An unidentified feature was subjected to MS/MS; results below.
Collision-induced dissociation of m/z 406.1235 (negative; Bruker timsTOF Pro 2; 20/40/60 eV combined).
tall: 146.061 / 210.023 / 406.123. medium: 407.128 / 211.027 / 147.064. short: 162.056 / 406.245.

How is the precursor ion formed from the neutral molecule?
[M-H]-
Mass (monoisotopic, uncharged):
407.1304
Write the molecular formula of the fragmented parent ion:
C22H20N3O3S-
Assign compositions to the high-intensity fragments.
210.023 C9H8NO3S-; 146.061 C9H8NO-
Annotation, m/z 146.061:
C9H8NO-
Going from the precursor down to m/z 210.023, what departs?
C13H12N2
Q: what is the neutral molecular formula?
C22H21N3O3S
Note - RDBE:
14
Moieties:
lactam, aniline nitrogen, sulfonamide, benzene ring
Annotated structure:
Cc1ccc(Nc2ccccc2NS(=O)(=O)c2ccc3c(c2)CCC(=O)N3)cc1
